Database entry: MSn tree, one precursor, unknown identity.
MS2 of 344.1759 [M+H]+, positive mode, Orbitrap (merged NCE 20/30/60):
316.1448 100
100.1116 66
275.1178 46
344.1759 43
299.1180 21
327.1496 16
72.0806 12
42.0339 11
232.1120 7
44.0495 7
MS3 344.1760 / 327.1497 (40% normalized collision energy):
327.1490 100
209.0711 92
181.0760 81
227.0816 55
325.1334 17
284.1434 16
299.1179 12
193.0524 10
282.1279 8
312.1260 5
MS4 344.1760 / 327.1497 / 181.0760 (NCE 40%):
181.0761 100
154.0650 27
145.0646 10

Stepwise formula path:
C22H22N3O+, minus H3N gives C22H19N2O+, minus C10H10O gives C12H9N2+
1. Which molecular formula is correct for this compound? C22H21N3O
2. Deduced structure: NC(=O)c1cnc(-c2ccc(C3(N)CCC3)cc2)c(-c2ccccc2)c1
3. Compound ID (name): AZD-26
